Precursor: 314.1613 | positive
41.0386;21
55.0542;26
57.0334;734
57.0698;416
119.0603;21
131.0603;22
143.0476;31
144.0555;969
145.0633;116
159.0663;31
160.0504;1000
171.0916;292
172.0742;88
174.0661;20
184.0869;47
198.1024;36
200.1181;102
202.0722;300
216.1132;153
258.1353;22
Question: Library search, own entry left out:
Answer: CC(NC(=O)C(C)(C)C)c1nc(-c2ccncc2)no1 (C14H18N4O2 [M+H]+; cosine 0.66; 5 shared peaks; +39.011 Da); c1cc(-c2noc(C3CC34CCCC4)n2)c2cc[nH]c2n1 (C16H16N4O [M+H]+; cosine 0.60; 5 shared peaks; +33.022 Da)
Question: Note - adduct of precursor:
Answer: [M+H]+
Question: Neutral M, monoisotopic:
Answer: 313.1539
Question: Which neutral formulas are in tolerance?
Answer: C16H19N5O2 (+0.5 ppm), C13H23ClF3N3 (+2.4 ppm), C13H20FN5O3 (-3.2 ppm), C11H20ClN9 (+3.2 ppm); 13 CHNOPSFCl formulas within 5 ppm
Question: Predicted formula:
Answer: C16H19N5O2
Question: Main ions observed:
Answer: 202.0722 C9H8N5O+; 172.0742 C9H8N4+; 171.0916 C11H11N2+; 159.0663 C8H7N4+; 57.0698 C4H9+; 57.0334 C3H5O+
Question: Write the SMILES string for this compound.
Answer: CCC(=O)Nc1nonc1-c1nc2ccccc2n1CC(C)C
Question: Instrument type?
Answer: Orbitrap ID-X
Question: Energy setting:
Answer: NCE 60%
